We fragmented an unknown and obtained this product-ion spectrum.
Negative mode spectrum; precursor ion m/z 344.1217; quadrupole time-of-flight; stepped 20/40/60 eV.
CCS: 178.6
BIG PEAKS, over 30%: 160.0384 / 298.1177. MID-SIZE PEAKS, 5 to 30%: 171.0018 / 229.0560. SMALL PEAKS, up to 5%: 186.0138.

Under [M+HCOO]-, neutral M equals 344.1217 - 44.9982 = 299.1235 Da.
Of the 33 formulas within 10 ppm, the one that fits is C14H16F3N3O (-3.5 ppm, RDBE 7).
What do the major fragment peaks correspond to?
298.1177 C14H15F3N3O-, loss of formic acid from the adduct (CH2O2)
160.0384 C7H5F3N-, loss of C8H12N2O3
Observed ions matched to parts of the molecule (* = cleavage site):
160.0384 *Cc1cccc(C(F)(F)F)n1
Correct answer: NC1CC12CC(NC(=O)Cc1cccc(C(F)(F)F)n1)C2 with formula C14H16F3N3O
